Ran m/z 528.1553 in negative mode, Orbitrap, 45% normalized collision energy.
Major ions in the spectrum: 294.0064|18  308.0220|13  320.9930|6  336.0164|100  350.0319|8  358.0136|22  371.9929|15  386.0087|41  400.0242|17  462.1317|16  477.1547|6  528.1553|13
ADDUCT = [M-H]-
CANDIDATE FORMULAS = C16H26ClF2N9O7 (+2.6 ppm), C26H29Cl2N5O3 (-4.1 ppm), C20H28F4N3O7P (+4.7 ppm), C16H31F4N5O6S2 (-4.9 ppm); 230 CHNOPSFCl formulas within 5 ppm
FORMULA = C26H29Cl2N5O3
FRAGMENTS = 477.1547 C25H24ClN5O3-, 462.1317 C24H21ClN5O3-, 336.0164 C17H7ClN3O3-
NAME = Bosutinib
SMILES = N#Cc1cnc2cc(OCCCN3CCN(C)CC3)c(OC)cc2c1Nc1cc(OC)c(Cl)cc1Cl
